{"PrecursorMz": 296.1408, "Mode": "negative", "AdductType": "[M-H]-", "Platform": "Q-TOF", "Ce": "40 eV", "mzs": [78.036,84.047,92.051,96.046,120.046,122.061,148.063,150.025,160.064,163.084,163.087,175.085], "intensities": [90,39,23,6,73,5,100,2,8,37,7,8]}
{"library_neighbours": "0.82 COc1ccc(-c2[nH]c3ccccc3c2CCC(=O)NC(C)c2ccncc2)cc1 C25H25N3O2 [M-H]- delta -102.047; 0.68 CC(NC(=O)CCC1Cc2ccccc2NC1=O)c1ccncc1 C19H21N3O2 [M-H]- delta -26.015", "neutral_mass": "297.1477", "formula": "C17H19N3O2", "fragments": "148.063 C8H8N2O-, 120.046 C7H6NO-, 78.036 C5H4N-", "smiles": "CC(NC(=O)CCNC(=O)c1ccccc1)c1ccncc1"}
